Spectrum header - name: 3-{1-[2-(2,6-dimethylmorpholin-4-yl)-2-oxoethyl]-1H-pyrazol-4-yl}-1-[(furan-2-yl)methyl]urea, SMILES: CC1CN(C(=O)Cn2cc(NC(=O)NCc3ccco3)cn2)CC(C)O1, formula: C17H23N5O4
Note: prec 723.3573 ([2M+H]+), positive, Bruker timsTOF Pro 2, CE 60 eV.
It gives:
abundant (> 30 %): 81.0343 [C5H5O+],265.1303 [C12H17N4O3+],294.1569 [C13H20N5O3+] | less abundant (5–30 %): 98.0968 [C6H12N+],128.1070 [C7H14NO+],207.0880 [C9H11N4O2+],247.1198 [C12H15N4O2+],277.1301 [C13H17N4O3+] | low abundance (≤ 5 %): 153.0778 [C6H9N4O+]
